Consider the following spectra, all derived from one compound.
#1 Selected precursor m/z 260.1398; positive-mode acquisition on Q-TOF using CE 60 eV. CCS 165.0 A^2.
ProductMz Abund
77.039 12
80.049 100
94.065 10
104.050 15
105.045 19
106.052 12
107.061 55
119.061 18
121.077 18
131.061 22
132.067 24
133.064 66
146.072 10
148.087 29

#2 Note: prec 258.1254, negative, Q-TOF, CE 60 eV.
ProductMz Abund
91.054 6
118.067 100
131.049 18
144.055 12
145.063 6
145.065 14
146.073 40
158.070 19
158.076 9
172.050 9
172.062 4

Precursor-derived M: 259.1325 from 260.1398 as [M+H]+, 259.1327 from 258.1254 as [M-H]-.
{"formula": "C14H17N3O2", "fragments": "from the [M-H]- precursor, 172.062 C10H8N2O-; 172.050 C9H6N3O-; 158.070 C9H8N3-; 145.063 C8H7N3-; 144.055 C8H6N3-", "smiles": "Cc1n[nH]c2cc(NC(=O)C3CCCOC3)ccc12", "name": "N-(3-methyl-1H-indazol-6-yl)oxane-3-carboxamide"}
